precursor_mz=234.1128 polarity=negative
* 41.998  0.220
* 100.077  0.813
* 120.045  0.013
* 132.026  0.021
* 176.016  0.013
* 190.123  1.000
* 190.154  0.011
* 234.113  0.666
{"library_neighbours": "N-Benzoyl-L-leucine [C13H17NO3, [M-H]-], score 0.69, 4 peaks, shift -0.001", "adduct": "[M-H]-", "formula": "C13H17NO3", "fragments": "190.123 C12H16NO-; 100.077 C5H10NO-; 41.998 CNO-", "diagnostic_ions": "41.998 = cyanate", "groups": "carboxylic acid; amide; benzene ring", "smiles": "CC(C)(C)C(=O)NCc1ccc(C(=O)O)cc1", "name": "4-[(2,2-DIMETHYLPROPANAMIDO)METHYL]BENZOIC ACID", "instrument": "Orbitrap ID-X", "collision_energy": "merged NCE 20/30/60"}
